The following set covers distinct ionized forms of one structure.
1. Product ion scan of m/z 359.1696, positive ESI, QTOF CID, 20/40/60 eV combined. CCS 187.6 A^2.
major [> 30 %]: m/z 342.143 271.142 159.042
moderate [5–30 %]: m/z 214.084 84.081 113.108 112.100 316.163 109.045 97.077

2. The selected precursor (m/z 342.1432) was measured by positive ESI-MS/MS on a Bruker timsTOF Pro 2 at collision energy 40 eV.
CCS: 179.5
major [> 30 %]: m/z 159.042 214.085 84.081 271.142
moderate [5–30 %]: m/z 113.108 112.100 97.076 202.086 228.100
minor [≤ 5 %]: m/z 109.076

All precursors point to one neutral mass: 358.1623 from 359.1696 as [M+H]+; 358.1625 from 342.1432 as [M+H-NH3]+.
Which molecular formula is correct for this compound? C16H21F3N4O2. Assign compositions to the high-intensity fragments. from the [M+H-NH3]+ precursor, 271.142 C14H18F3N2+, 159.042 C8H6F3+, 113.108 C6H13N2+, 112.100 C6H12N2+, 84.081 C5H10N+. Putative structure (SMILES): CC(C(=O)NC(N)=O)N1CCN(Cc2ccc(C(F)(F)F)cc2)CC1.
